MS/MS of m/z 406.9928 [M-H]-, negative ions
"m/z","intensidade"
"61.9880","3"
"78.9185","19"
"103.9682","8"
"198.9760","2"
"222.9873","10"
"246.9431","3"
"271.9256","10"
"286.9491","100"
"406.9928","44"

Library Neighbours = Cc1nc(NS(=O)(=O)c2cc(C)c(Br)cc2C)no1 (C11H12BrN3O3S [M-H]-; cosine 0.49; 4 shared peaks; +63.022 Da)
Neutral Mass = 408.0004
Formula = C14H13BrN6O2S
Precursor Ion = C14H12BrN6O2S-
Fragments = 78.9185 Br-
Rdbe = 11
Groups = sulfonamide; benzene ring; pyrimidine; aryl bromide
Smiles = CCc1cc(S(=O)(=O)Nc2ncnn2-c2ncccn2)ccc1Br
Instrument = Orbitrap ID-X
Collision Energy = stepped or merged NCE 20/45/60
